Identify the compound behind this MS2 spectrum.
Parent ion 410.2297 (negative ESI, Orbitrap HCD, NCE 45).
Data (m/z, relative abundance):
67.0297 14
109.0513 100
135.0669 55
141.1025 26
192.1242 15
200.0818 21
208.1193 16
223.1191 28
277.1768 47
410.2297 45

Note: [M-H]- assumed; M = 410.2297 + 1.0073 = 411.2370 Da.
Mass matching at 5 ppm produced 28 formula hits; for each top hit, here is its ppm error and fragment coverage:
C16H29F4N7O 0.0 ppm, 70%
C19H28F3N7 +2.8 ppm, 72%
C21H29N7O2 -3.2 ppm, 100%
The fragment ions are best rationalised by C21H29N7O2 (delta -3.2 ppm, RDBE 11).
Annotated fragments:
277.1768 C13H21N6O-, loss of C8H7NO
208.1193 C9H14N5O-, loss of C12H14N2O
192.1242 C9H14N5-, loss of C12H14N2O2
141.1025 C7H13N2O-, loss of C14H15N5O
135.0669 C6H7N4-, loss of C15H21N3O2
109.0513 C4H5N4-, loss of C17H23N3O2
67.0297 C3H3N2-, loss of C18H25N5O2
Candidate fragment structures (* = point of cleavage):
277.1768 *c1cnc(N2CCN(CC(=O)NC(C)C)CC2)nc1N
208.1193 *C(=O)c1cnc(N2CCN(*)CC2)nc1N
192.1242 *CN1CCN(c2ncc(*)c(N)n2)CC1
The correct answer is 4-AMINO-N-BENZYL-2-(4-{[(PROPAN-2-YL)CARBAMOYL]METHYL}PIPERAZIN-1-YL)PYRIMIDINE-5-CARBOXAMIDE, C21H29N7O2, SMILES CC(C)NC(=O)CN1CCN(c2ncc(C(=O)NCc3ccccc3)c(N)n2)CC1.
